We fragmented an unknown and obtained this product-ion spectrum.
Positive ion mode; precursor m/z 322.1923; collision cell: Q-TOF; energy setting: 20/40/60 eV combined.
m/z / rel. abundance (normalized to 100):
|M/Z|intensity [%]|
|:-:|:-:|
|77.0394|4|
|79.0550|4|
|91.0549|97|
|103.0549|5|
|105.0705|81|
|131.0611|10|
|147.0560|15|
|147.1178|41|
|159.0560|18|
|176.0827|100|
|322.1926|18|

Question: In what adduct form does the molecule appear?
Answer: [M+H]+
Question: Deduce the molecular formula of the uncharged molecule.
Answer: C20H23N3O
Question: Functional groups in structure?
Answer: secondary amine, benzene ring, pyridine, pyrimidine
Question: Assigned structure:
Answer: n1c(CNC(c2ccccc2)C(C)(C)C)cc(=O)n2ccccc12
